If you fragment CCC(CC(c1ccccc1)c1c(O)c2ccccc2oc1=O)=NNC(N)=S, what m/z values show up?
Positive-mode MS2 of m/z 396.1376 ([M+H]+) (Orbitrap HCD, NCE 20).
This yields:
251.070   1.00 = C16H11O3+; 321.136   0.55 = C20H19NO3+; 147.104   0.34; 244.097   0.34 = C14H14NO3+; 320.128   0.25 = C20H18NO3+;
396.138   0.21 = C21H22N3O3S+; 217.080   0.19 = C12H13N2S+; 129.048   0.17 = C5H9N2S+; 106.065   0.14; 146.075   0.13 = C5H12N3S+;
305.118   0.12 = C20H17O3+; 226.087   0.12 = C14H12NO2+
